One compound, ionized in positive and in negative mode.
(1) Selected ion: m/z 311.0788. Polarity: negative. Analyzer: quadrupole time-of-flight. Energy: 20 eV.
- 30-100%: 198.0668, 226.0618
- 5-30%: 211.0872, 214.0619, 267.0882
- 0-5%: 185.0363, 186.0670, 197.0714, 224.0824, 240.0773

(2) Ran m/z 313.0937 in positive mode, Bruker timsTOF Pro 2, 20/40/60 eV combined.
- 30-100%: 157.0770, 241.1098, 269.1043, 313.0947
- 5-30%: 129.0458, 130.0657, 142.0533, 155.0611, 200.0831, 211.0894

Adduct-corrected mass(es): 312.0861 from 311.0788 as [M-H]-; 312.0864 from 313.0937 as [M+H]+.
Predicted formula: C15H12N4O4
Main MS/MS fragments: from the [M-H]- precursor, 267.0882 C14H11N4O2-, 226.0618 C12H8N3O2-, 224.0824 C13H10N3O-, 214.0619 C11H8N3O2-, 198.0668 C11H8N3O-
SMILES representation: Cc1nn2c(nc1=O)-c1ccccc1N1C(=O)CCC12C(=O)O
